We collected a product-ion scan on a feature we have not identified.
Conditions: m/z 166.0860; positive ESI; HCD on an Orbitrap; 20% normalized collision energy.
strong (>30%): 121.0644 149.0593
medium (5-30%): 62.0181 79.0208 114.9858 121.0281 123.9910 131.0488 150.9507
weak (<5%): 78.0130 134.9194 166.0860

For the [M+H]+ case the neutral comes to 166.0860 - 1.0073 = 165.0787 Da.
Tolerance 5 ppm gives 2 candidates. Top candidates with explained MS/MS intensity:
C9H11NO2 -1.5 ppm, 67%
C4H12ClN5 +3.6 ppm, 0%
No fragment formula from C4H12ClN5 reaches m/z 121.0644, yet C9H11NO2 explains it as C8H9O+.
Going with C9H11NO2 here - most fragments fit it, -1.5 ppm off, RDBE 5.
Peak-by-peak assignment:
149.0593 C9H9O2+, loss of ammonia (H3N)
131.0488 C9H7O+, loss of H5NO
121.0644 C8H9O+, loss of formamide (or NH3 + CO) (CH3NO)
121.0281 C7H5O2+, loss of C2H7N
Pieces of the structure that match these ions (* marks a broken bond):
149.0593 *C(=O)c1ccccc1OCC
121.0644 *c1ccccc1OCC
121.0281 *Oc1ccccc1C(*)=O
Chemical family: Benzoic acids and derivatives
Taken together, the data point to 2-ETHOXYBENZAMIDE (C9H11NO2; CCOc1ccccc1C(N)=O).
